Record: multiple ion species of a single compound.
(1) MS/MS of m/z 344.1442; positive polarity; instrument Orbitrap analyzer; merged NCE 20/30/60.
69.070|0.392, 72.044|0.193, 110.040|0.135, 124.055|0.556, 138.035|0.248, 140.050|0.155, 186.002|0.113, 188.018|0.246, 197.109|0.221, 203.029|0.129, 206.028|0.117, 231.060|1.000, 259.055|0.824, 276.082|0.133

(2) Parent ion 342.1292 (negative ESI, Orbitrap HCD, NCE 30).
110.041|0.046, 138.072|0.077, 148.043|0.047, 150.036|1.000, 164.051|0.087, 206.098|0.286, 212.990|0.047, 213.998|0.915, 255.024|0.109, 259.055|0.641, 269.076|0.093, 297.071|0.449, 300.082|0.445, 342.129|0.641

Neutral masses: 343.1369 from 344.1442 as [M+H]+, 343.1365 from 342.1292 as [M-H]-.
1. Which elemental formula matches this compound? C15H22FN3O3S
2. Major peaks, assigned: from the [M+H]+ precursor, 259.055 C10H12FN2O3S+; 231.060 C9H12FN2O2S+; 188.018 C7H7FNO2S+; 124.055 C7H7FN+; 69.070 C5H9+
3. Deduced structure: CC1CC(NS(=O)(=O)c2cc(F)ccc2NCC(=O)N(C)C)C1
